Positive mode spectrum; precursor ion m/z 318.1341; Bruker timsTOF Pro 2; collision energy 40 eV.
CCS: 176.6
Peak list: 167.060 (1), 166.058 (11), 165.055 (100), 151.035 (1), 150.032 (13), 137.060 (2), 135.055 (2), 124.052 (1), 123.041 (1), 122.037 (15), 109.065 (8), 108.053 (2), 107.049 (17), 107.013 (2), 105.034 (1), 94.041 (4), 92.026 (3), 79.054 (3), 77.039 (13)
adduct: [M+H]+
formula: C17H19NO5
smiles: COc1cc(NC(=O)c2cc(OC)ccc2OC)cc(OC)c1
